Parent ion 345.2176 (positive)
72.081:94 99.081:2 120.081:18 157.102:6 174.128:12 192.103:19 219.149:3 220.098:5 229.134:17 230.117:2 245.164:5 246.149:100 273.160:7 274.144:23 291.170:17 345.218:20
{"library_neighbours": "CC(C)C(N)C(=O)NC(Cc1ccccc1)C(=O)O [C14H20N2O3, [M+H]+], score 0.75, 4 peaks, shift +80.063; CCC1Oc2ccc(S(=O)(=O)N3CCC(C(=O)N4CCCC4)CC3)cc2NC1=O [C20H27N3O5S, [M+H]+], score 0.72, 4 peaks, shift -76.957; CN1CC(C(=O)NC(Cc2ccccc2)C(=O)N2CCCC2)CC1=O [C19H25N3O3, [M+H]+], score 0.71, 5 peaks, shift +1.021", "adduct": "[M+H]+", "candidate_formulas": "C20H28N2O3 (+1.0 ppm), C18H33O4P (-3.8 ppm), C15H26F2N6O (-9.6 ppm); 26 CHNOPSFCl formulas within 10 ppm", "formula": "C20H28N2O3", "smiles": "CC(OCC1CC1)C(=O)NC(Cc1ccccc1)C(=O)N1CCCC1", "instrument": "Bruker timsTOF Pro 2", "collision_energy": "20 eV", "ccs": "184.4"}
